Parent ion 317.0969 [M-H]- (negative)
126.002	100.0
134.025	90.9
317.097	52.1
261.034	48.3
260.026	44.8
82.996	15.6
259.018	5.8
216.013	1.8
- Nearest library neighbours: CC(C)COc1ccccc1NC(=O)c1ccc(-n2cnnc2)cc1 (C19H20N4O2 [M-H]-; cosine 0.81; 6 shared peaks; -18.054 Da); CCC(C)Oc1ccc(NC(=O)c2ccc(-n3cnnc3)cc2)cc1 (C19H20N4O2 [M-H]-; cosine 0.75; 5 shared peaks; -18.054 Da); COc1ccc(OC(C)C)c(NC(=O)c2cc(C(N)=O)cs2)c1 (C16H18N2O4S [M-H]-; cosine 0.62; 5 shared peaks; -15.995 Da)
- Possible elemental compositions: C8H20ClFN6O2S (+0.2 ppm), C16H18N2O3S (+1.1 ppm), C10H20F2N2O5S (-6.0 ppm), C10H23ClN2O5S (+8.0 ppm), C9H18F3N4O3P (-8.4 ppm); 63 CHNOPSFCl formulas within 10 ppm
- MolecularFormula: C16H18N2O3S
- What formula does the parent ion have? C16H17N2O3S-
- Which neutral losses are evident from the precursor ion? C4H8 (butene) to 261.034
- Please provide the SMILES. CC(C)(C)Oc1ccccc1NC(=O)c1cc(C(N)=O)cs1
- Which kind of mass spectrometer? Bruker timsTOF Pro 2
- Collision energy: stepped 20/40/60 eV
- CCS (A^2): 176.3
